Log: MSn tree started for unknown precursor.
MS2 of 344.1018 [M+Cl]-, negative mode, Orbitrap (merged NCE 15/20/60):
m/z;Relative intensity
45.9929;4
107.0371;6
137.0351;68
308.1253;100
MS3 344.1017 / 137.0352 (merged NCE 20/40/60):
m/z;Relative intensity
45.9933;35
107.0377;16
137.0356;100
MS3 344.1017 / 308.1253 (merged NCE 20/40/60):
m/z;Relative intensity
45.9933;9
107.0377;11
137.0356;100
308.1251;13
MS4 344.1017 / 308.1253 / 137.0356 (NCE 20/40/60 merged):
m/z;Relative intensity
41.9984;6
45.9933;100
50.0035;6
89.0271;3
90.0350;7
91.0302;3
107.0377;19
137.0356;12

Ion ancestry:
C14H19ClN3O5-, minus C8H14ClNO3 gives C6H5N2O2-
C14H19ClN3O5-, minus ClH gives C14H18N3O5-, minus C8H13NO3 gives C6H5N2O2-
1. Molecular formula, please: C14H19N3O5
2. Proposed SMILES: O=C(CCN1CC(O)CC1CO)Nc1ccccc1[N+](=O)[O-]
